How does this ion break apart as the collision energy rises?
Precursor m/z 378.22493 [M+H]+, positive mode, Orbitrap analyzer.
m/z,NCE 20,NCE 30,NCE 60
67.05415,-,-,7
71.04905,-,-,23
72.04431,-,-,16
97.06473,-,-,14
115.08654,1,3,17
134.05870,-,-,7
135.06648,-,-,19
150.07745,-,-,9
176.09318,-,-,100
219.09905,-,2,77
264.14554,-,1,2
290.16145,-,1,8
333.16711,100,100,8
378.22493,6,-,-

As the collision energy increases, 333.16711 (C15H21N6O3+) gives way to 176.09318 (C8H10N5+) as the dominant ion.
{"formula": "C17H27N7O3", "smiles": "C1COC(C(O)Cn2cnc3c(N(C)CCNC(=O)N(C)C)ncnc32)C1"}
